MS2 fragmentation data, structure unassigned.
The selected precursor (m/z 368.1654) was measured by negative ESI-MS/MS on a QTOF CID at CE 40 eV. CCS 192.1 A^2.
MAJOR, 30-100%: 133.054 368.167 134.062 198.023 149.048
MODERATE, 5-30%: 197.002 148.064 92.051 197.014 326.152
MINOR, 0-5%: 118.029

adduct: [M-H]-
formula: C17H27N3O4S
rdbe: 6
smiles: CC(=O)Nc1ccc(S(=O)(=O)NCC(C(C)C)N2CCOCC2)cc1
